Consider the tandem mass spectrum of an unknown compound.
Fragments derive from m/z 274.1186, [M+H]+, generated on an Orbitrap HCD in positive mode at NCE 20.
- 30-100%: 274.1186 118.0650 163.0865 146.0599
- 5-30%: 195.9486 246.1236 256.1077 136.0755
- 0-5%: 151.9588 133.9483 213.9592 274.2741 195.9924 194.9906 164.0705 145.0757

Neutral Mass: 273.1113
Precursor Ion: C14H16N3O3+
Formula: C14H15N3O3
Groups: amide; imide; pyridine
Smiles: O=C1CCC(NC(=O)C2CCc3cccnc32)C(=O)N1
